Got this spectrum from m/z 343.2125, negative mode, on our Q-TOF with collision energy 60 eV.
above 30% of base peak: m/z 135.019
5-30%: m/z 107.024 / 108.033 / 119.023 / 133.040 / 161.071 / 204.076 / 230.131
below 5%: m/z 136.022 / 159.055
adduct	[M-H]-
candidate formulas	C19H28N4O2 (-4.2 ppm), C11H30ClFN8O (-5.0 ppm), C12H28N10S (-6.2 ppm); 25 CHNOPSFCl formulas within 10 ppm
formula	C19H28N4O2
smiles	c1(NC(=O)N2CCC(N3CCCC3)C2)ccc(OC2CCCC2)nc1
